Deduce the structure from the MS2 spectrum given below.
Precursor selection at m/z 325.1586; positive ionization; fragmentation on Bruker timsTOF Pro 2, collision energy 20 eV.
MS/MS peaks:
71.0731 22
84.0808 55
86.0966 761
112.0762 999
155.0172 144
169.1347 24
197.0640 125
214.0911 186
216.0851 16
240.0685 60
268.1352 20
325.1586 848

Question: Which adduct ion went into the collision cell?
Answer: [M+H]+
Question: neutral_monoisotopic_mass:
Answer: 324.1508
Question: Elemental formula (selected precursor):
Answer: C16H25N2O3S+
Question: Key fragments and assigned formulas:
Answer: 240.0685 C11H14NO3S+; 214.0911 C10H16NO2S+; 197.0640 C10H13O2S+; 155.0172 C7H7O2S+; 112.0762 C6H10NO+; 86.0966 C5H12N+; 84.0808 C5H10N+
Question: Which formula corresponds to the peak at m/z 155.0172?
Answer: C7H7O2S+
Question: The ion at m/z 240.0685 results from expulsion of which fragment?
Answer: C5H11N
Question: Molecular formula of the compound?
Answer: C16H24N2O3S
Question: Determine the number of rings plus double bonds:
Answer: 6
Question: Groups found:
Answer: urea; benzene ring
Question: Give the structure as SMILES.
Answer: N(C(=O)N(C)CC(=C)C)C(C)CS(=O)(=O)c1ccc(C)cc1
Question: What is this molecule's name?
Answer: 3-methyl-1-[1-(4-methylbenzenesulfonyl)propan-2-yl]-3-(2-methylprop-2-en-1-yl)urea
